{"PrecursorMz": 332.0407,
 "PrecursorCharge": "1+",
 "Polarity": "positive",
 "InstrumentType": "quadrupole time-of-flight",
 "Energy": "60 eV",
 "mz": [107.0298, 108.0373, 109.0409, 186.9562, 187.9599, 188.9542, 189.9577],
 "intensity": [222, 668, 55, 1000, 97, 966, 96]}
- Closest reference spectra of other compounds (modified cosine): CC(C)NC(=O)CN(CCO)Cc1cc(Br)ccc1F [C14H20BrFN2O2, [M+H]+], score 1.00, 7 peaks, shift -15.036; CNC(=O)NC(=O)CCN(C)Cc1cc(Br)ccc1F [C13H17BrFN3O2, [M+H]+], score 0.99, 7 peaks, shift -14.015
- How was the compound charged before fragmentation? [M+H]+
- Give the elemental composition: C12H15BrFN3O2
- Major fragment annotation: 186.9562 C7H5BrF+; 108.0373 C7H5F+; 107.0298 C7H4F+
- How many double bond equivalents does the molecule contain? 6
- Give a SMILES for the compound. CN(CCC(=O)NC(N)=O)Cc1cc(Br)ccc1F
